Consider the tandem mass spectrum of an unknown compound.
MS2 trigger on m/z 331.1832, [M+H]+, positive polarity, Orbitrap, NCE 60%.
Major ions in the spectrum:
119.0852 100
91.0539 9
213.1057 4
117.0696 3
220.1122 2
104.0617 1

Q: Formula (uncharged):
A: C19H26N2OS
Q: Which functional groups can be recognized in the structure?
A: thioether; benzene ring; pyrimidine
Q: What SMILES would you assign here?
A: c1(CCCCC)c(C)[nH]c(SCc2cc(C)ccc2C)nc1=O
